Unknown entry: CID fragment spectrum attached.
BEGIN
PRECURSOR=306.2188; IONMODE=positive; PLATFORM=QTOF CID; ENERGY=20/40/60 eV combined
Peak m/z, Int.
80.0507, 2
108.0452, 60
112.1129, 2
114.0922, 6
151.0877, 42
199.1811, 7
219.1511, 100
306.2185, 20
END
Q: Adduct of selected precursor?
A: [M+H]+
Q: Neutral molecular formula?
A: C17H27N3O2
Q: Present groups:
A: amide, tertiary amine, morpholine
Q: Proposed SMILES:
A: Cc1[nH]ccc1C(=O)N(CCN1CCOCC1)C1CCCC1
